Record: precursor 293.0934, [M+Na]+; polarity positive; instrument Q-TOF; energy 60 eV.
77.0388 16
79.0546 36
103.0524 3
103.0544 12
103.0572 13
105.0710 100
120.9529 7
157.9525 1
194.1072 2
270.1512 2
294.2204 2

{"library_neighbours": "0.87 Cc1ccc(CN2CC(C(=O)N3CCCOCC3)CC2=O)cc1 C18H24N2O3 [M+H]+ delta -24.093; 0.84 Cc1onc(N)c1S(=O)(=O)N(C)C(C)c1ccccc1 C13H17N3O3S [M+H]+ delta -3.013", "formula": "C12H18N2O3S", "diagnostic_ions": "77.0388 = phenyl", "groups": "sulfone, urea, benzene ring", "smiles": "CS(=O)(=O)CCNC(=O)NCCc1ccccc1"}
